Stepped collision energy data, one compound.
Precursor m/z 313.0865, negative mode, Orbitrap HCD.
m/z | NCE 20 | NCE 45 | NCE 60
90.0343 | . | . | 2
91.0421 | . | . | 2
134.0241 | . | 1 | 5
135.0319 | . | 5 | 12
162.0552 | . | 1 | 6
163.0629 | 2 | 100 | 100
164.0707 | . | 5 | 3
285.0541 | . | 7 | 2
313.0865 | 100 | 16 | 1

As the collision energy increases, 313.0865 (C13H17N2O5S-) gives way to 163.0629 (C9H9NO2-) as the dominant ion.
Adduct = [M-H]-
Fragments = 163.0629 C9H9NO2-; 135.0319 C7H5NO2-
Formula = C13H18N2O5S
Smiles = CCOC(=O)c1ccc(NS(=O)(=O)N2CCOCC2)cc1
